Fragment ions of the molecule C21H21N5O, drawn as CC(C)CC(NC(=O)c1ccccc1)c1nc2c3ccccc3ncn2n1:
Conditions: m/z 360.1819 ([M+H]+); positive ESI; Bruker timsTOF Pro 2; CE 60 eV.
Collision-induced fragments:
ion 77.039: 1.00 <C6H5+>
ion 102.034: 0.07 <C7H4N+>
ion 105.034: 0.88 <C7H5O+>
ion 115.042: 0.06 <C8H5N+>
ion 117.045: 0.07
ion 128.051: 0.12 <C9H6N+>
ion 129.046: 0.41
ion 144.057: 0.16
ion 155.061: 0.10
ion 171.067: 0.07 <C9H7N4+>
ion 183.067: 0.19 <C10H7N4+>
ion 184.075: 0.32
ion 197.083: 0.66 <C11H9N4+>
ion 209.082: 0.06
ion 223.098: 0.18 <C13H11N4+>
ion 239.130: 0.07 <C14H15N4+>
Collision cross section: 191.3
